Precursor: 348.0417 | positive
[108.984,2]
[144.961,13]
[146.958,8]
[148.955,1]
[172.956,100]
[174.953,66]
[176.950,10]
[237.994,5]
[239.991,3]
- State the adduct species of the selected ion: [M+H]+
- Possible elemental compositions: C15H11Cl2N5O (+1.0 ppm), C14H5N9OS (+1.9 ppm), C11H3F6N7 (-2.8 ppm), C11H19Cl2NO5S (-4.8 ppm), C13H12F2NO6P (-7.5 ppm); 110 CHNOPSFCl formulas within 10 ppm
- Deduce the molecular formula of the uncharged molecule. C15H11Cl2N5O
- Single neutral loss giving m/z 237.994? C5H6N2O
- What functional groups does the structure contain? amide, benzene ring, pyrazole, aryl chloride
- Canonical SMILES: Cc1ccc(-n2nccc2NC(=O)c2ccc(Cl)cc2Cl)nn1
- MS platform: Bruker timsTOF Pro 2
- Energy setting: 40 eV
- Collision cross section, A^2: 174.8
